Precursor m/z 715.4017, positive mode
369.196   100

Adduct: [2M+Na]+. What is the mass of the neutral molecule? 346.2057. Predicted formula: C20H27FN2O2. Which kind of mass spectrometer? Bruker timsTOF Pro 2. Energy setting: 60 eV. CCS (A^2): 265.8.
